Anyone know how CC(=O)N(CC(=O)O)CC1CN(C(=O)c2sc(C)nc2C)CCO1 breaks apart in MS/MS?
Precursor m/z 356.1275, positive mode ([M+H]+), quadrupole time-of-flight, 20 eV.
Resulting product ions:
#m/z	intensité	attribution
98.061	5	C5H8NO+
114.055	6	C5H8NO2+
140.017	74	C6H6NOS+
171.113	23	C8H15N2O2+
183.059	3	C8H11N2OS+
199.108	27	C9H15N2O3+
201.070	3	C8H13N2O2S+
201.088	4	C8H13N2O4+
225.070	5	C10H13N2O2S+
239.085	8	C11H15N2O2S+
243.098	25	C10H15N2O5+
268.112	18	C12H18N3O2S+
310.123	4	C14H20N3O3S+
314.117	100	C13H20N3O4S+
338.118	6	C15H20N3O4S+
356.128	93	C15H22N3O5S+
Collision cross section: 173.5
